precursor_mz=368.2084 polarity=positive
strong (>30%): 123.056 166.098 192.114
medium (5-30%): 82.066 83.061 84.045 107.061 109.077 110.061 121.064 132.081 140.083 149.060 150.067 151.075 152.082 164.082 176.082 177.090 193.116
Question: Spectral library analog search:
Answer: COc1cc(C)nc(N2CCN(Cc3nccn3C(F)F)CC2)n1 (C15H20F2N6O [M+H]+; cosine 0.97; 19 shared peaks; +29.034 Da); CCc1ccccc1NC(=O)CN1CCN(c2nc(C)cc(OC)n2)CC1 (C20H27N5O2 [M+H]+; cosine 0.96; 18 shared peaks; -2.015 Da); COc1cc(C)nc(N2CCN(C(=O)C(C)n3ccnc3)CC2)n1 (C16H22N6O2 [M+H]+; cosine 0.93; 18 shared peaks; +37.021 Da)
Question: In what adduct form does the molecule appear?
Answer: [M+H]+
Question: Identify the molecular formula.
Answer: C20H25N5O2
Question: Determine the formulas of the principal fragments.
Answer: 192.114 C10H14N3O+; 166.098 C8H12N3O+; 123.056 C6H7N2O+; 109.077 C6H9N2+; 82.066 C5H8N+
Question: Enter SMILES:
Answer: COc1cc(C)nc(N2CCN(CC(=O)N3CCc4ccccc43)CC2)n1
Question: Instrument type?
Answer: Bruker timsTOF Pro 2
Question: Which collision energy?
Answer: 60 eV
Question: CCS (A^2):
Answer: 196.8
